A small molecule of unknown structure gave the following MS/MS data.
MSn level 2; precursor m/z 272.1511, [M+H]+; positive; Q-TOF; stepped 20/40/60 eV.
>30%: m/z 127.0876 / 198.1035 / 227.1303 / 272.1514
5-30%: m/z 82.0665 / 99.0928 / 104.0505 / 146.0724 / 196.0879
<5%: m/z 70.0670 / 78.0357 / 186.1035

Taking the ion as [M+H]+, the neutral mass is 272.1511 - 1.0073 = 271.1438 Da.
The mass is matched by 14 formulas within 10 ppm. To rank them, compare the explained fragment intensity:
C14H17N5O +1.9 ppm, 100%
C11H18FN5O2 -2.3 ppm, 94%
C12H22N3O2P -4.2 ppm, 76%
C13H22ClN3O -4.9 ppm, 73%
Formula C14H17N5O matches the most product ion signal (+1.9 ppm, 9 rings plus double bonds).
So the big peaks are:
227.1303 C13H15N4+, loss of formamide (or NH3 + CO) (CH3NO)
198.1035 C12H12N3+, loss of C2H6N2O
196.0879 C12H10N3+, loss of C2H8N2O
146.0724 C8H8N3+, loss of C6H10N2O
127.0876 C6H11N2O+, loss of C8H7N3
99.0928 C5H11N2+, loss of C9H7N3O
82.0665 C5H8N+, loss of C9H10N4O
Substructure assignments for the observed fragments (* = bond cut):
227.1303 *CN1CCCC1c1nc(-c2ccccc2)n[nH]1
198.1035 *CCCC(*)c1nc(-c2ccccc2)n[nH]1
196.0879 *CCCC(*)c1nc(-c2ccccc2)n[nH]1
146.0724 *c1nc(-c2ccccc2)n[nH]1
Assigned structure NC(=O)CN1CCCC1c1nc(-c2ccccc2)n[nH]1; molecular formula C14H17N5O.
